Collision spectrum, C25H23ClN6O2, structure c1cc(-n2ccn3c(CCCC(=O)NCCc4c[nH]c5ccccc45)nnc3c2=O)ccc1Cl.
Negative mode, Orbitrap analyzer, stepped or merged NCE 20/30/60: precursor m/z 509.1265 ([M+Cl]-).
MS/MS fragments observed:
'320.150','39'; '322.130','94' <C17H16N5O2->; '473.149','100' <C25H22ClN6O2->
